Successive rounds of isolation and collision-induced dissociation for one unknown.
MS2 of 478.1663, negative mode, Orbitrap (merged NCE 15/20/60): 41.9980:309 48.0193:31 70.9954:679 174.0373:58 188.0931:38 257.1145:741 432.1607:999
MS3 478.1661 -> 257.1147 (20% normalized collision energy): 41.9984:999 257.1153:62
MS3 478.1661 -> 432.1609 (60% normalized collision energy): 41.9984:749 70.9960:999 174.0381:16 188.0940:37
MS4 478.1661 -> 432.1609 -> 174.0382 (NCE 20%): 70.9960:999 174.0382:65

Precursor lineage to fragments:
C23H24N7O3S- -(C11H11NO2S)-> C12H13N6O-
C23H24N7O3S- -(CH2O2)-> C22H22N7OS- -(C12H14N6O)-> C10H8NS-
Ionized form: [M+HCOO]-
Formula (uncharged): C22H23N7OS
Connectivity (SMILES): Cc1cc(C)n(-c2cc(NCCNC(=O)c3sc(-c4ccccc4)nc3C)ncn2)n1
